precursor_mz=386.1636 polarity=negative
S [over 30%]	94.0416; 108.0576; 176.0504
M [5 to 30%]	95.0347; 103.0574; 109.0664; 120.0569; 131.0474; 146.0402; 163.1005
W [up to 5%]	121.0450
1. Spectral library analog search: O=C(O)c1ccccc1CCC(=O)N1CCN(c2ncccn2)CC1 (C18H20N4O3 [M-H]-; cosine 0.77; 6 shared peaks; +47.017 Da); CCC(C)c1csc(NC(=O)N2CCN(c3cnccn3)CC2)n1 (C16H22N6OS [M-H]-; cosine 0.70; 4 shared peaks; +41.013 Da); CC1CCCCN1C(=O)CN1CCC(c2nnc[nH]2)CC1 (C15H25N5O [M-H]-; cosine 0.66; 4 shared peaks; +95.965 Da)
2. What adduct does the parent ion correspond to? [M+HCOO]-
3. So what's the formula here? C18H20FN5O
4. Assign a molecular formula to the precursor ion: C19H21FN5O3-
5. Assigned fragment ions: 146.0402 C9H5FN-; 121.0450 C8H6F-; 120.0569 C6H6N3-; 94.0416 C4H4N3-
6. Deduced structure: O=C(NC1CC1c1ccc(F)cc1)N1CCN(c2cnccn2)CC1
7. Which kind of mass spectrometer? Bruker timsTOF Pro 2
8. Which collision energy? 60 eV
9. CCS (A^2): 198.9
